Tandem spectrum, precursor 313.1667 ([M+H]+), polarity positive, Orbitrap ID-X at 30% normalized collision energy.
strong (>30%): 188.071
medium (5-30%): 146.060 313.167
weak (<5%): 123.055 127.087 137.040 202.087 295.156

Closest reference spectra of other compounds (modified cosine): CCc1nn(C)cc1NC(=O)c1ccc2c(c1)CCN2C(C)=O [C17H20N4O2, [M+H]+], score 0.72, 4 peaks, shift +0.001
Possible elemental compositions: C11H26Cl2N6 (-0.6 ppm), C8H22FN8O2P (+2.2 ppm), C17H20N4O2 (+2.6 ppm), C15H25N2O3P (-2.7 ppm), C13H25FO7 (+3.2 ppm); 16 CHNOPSFCl formulas within 5 ppm
What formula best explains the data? C17H20N4O2
Which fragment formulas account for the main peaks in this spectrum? 188.071 C11H10NO2+; 146.060 C9H8NO+
What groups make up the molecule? amide, benzene ring, pyrazole
Structure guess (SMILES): CC(=O)N1CCc2cc(C(=O)Nc3c(C)c(C)nn3C)ccc21
